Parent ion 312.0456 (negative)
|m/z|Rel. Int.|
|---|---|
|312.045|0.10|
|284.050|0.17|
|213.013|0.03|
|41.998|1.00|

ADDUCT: [M-H]-
FORMULA: C12H9F6NO2
FRAGMENTS: 284.050 C11H8F6NO-, 41.998 CNO-
NEUTRAL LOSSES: CO (carbon monoxide) to 284.050
SMILES: CC1NC(=O)OC1c1cc(C(F)(F)F)cc(C(F)(F)F)c1
INSTRUMENT: Orbitrap ID-X
COLLISION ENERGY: NCE 20%
